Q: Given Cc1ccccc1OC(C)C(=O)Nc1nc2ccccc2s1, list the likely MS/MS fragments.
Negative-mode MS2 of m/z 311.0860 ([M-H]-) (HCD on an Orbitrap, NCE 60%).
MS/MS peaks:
• 107.050 → 1000
• 148.009 → 237
• 149.017 → 291
• 239.064 → 29
